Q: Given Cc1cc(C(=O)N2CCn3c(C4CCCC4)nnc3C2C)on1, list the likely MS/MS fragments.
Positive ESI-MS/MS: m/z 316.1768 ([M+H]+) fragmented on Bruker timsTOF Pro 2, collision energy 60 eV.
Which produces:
| M/Z | height | label |
| ---: | ---: | ---: |
| 164.1190 | 100 | C9H14N3+ |
| 191.1298 | 53 | C10H15N4+ |
| 82.0297 | 43 | C4H4NO+ |
| 96.0561 | 42 | C4H6N3+ |
| 122.0723 | 26 | C6H8N3+ |
| 109.0640 | 18 |  |
| 135.0798 | 17 |  |
| 138.1038 | 8 | C7H12N3+ |
| 108.0563 | 7 | C5H6N3+ |
| 69.0710 | 5 | C5H9+ |
| 134.0718 | 4 | C7H8N3+ |
| 81.0459 | 3 | C4H5N2+ |
| 94.0652 | 3 |  |
| 110.0246 | 3 | C5H4NO2+ |
| 162.1029 | 3 | C9H12N3+ |
| 205.1463 | 3 | C11H17N4+ |
| 69.0459 | 2 |  |
| 148.0872 | 2 | C8H10N3+ |
| 163.0986 | 2 | C8H11N4+ |
Ion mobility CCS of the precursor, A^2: 180.3
